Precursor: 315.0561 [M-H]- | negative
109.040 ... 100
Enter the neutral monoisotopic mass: 316.0630. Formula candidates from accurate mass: C14H12N4O3S (+1.2 ppm), C8H17ClN4O5S (+8.1 ppm), C12H17ClF3O2P (+8.5 ppm); 77 CHNOPSFCl formulas within 10 ppm. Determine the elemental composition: C14H12N4O3S. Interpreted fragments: 109.040 C5H5N2O-. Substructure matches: amide; pyridine; thiophene. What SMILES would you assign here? O=C(CCc1nc(-c2ccsc2)no1)Nc1ncccc1O. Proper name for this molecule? N-(3-hydroxypyridin-2-yl)-3-[3-(thiophen-3-yl)-1,2,4-oxadiazol-5-yl]propanamide. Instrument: Bruker timsTOF Pro 2. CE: 60 eV. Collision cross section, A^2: 176.9.
